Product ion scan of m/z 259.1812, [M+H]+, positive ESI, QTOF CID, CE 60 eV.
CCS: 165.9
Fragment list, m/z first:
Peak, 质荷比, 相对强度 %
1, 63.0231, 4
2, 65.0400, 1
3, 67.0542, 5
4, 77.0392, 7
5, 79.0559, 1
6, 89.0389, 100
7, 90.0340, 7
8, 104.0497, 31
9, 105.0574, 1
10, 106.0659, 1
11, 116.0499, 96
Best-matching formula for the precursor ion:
C16H23N2O+
Interpreted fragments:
116.0499 C8H6N+, 104.0497 C7H6N+, 89.0389 C7H5+, 77.0392 C6H5+, 67.0542 C5H7+
Single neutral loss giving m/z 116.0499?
C8H17NO
Based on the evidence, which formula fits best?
C16H22N2O
Q: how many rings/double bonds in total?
7
Proposed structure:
CC(C)N(Cc1ccc(C#N)cc1)C1CCOCC1
Assigned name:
4-{[(oxan-4-yl)(propan-2-yl)amino]methyl}benzonitrile
